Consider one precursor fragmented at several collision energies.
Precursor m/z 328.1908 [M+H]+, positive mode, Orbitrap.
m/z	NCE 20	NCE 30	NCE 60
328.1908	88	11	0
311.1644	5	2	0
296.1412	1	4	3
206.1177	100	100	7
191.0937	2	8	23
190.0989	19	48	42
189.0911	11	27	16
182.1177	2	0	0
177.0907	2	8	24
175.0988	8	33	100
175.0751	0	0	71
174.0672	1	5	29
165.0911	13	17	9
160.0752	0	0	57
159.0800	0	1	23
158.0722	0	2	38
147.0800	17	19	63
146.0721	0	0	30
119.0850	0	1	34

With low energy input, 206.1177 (C12H16NO2+) is the prominent product ion; with high energy input, 175.0988 (C11H13NO+) is.
Q: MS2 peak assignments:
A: 206.1177 C12H16NO2+; 191.0937 C11H13NO2+; 190.0989 C12H14O2+; 189.0911 C12H13O2+; 177.0907 C11H13O2+; 175.0988 C11H13NO+; 175.0751 C11H11O2+; 174.0672 C11H10O2+
Q: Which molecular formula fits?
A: C20H25NO3
Q: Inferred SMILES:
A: CCc1ccc(OCC2NCCc3cc(OC)c(OC)cc32)cc1
